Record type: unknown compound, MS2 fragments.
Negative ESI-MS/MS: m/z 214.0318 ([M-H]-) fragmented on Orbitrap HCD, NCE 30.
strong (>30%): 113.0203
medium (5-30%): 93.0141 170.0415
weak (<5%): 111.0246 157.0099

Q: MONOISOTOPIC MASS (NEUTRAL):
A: 215.0394
Q: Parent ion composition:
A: C9H6F2NO3-
Q: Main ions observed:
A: 170.0415 C8H6F2NO-, 113.0203 C6H3F2-, 93.0141 C6H2F-
Q: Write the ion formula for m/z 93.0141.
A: C6H2F-
Q: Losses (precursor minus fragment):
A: CO2 (carbon dioxide) to 170.0415
Q: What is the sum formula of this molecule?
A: C9H7F2NO3
Q: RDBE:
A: 6
Q: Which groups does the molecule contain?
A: carboxylic acid, amide, benzene ring, aryl fluoride
Q: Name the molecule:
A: 2-[(3,5-difluorophenyl)formamido]acetic acid
Q: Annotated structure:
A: O=C(O)CNC(=O)c1cc(F)cc(F)c1
